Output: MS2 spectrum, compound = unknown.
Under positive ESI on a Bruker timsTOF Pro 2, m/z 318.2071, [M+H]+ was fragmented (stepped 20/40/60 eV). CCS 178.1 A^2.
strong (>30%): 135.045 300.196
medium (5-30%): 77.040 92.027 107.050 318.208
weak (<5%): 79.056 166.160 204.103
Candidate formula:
C19H27NO3
SMILES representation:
COc1ccc(C(=O)N2CCCC2C2CC(C)CCC2O)cc1
Putative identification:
2-[1-(4-methoxybenzoyl)pyrrolidin-2-yl]-4-methylcyclohexan-1-ol
